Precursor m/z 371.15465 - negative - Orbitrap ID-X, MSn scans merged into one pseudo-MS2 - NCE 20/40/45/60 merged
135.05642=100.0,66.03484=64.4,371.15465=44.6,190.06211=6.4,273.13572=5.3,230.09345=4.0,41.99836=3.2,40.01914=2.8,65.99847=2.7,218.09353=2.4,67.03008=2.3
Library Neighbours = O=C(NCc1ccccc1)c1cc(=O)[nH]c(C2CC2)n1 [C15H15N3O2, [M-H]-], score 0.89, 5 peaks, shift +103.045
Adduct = [M-H]-
Neutral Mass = 372.1620
Candidate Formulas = C19H24N4O2S (-0.2 ppm), C19H30ClO3P (-0.5 ppm), C13H30Cl2N6S (-2.8 ppm); 38 CHNOPSFCl formulas within 5 ppm
Formula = C19H24N4O2S
Precursor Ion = C19H23N4O2S-
Fragments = 190.06211 C9H8N3O2-; 135.05642 C7H7N2O-; 66.03484 C4H4N-
Smiles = N(CC1CCN(Cc2cccs2)CC1)C(=O)c1cc(=O)[nH]c(C2CC2)n1
